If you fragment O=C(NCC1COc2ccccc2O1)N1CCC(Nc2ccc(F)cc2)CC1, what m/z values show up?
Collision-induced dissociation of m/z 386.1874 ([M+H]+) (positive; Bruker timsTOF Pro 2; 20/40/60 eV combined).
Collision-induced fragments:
strong (30-100%) | 84.0810,193.0777,221.1089,275.1398,386.1884
medium (5-30%) | 110.0596,122.0404,136.0556,137.0636,150.0719,176.0875
weak (0-5%) | 67.0546,95.0294,135.0480,148.0564,195.1292
Ion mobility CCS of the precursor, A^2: 181.1
